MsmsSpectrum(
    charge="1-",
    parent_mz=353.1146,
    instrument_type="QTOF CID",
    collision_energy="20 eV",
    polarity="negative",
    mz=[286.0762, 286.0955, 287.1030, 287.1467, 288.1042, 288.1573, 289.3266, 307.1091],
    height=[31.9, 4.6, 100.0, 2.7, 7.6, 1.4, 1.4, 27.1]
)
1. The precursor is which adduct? [M+HCOO]-
2. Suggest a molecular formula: C15H17FN2O4
3. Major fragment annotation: 307.1091 C15H16FN2O4-; 287.1030 C15H15N2O4-
4. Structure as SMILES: NC(=O)C1CC(F)CN1C(=O)CCc1cccc2c1OCO2
